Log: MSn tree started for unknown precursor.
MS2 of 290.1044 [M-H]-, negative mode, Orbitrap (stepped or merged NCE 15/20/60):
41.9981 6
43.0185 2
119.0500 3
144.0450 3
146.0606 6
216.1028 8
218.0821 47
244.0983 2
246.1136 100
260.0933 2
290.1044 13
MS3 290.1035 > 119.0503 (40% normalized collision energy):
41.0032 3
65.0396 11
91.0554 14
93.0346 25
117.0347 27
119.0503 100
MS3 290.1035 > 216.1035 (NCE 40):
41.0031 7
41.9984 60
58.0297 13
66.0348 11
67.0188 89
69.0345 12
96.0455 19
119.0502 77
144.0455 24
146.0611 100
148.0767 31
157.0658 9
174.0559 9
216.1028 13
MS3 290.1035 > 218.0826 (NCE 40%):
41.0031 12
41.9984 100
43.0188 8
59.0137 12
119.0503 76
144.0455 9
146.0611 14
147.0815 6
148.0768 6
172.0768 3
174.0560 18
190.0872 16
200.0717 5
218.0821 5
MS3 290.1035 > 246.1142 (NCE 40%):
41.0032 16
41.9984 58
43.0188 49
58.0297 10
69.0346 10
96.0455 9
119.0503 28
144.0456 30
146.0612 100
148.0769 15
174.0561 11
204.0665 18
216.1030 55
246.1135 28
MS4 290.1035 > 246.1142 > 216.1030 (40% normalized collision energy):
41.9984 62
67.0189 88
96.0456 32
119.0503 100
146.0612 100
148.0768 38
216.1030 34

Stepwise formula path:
C15H16NO5- -(C7H9NO4)-> C8H7O-
C15H16NO5- -(C2H2O3)-> C13H14NO2-
C15H16NO5- -(C3H4O2)-> C12H12NO3-
C15H16NO5- -(CO2)-> C14H16NO3- -(CH2O)-> C13H14NO2-
FORMULA: C15H17NO5
SMILES: c12cc(C(NC(=O)C3CCCO3)C(=O)O)ccc1OCC2
